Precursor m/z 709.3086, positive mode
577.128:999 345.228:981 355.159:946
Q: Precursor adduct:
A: [2M+H]+
Q: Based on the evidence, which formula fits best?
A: C18H24ClFN2O2
Q: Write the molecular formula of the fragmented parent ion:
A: C36H49Cl2F2N4O4+
Q: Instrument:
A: Bruker timsTOF Pro 2
Q: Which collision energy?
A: 20 eV
Q: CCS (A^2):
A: 250.0
